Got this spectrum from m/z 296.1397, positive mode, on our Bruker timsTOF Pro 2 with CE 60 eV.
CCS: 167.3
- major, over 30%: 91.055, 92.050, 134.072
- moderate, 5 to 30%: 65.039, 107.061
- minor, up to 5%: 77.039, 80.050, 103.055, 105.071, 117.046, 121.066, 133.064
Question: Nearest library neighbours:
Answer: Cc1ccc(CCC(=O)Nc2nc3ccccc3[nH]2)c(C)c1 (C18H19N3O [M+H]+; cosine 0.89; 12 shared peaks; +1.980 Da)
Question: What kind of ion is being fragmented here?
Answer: [M+H]+
Question: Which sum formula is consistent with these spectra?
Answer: C17H17N3O2
Question: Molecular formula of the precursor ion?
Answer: C17H18N3O2+
Question: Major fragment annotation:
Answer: 134.072 C7H8N3+; 121.066 C8H9O+; 105.071 C8H9+; 91.055 C7H7+; 77.039 C6H5+; 65.039 C5H5+
Question: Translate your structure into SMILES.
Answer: COc1ccccc1CCC(=O)Nc1nc2ccccc2[nH]1
Question: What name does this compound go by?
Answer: N-(1H-1,3-benzodiazol-2-yl)-3-(2-methoxyphenyl)propanamide
